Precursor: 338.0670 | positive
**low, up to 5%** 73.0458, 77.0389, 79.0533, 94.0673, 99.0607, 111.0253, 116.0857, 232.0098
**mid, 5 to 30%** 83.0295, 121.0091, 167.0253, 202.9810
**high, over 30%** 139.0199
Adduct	[M+H]+
Formula	C13H14F3NO4S
Fragments	202.9810 C7H4FO4S+, 83.0295 C5H4F+
Diagnostic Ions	77.0389 = phenyl
Smiles	CC1(CC(F)F)CN(S(=O)(=O)c2ccc(C(=O)O)c(F)c2)C1
Instrument	Bruker timsTOF Pro 2
Collision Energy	40 eV
Ccs	168.0
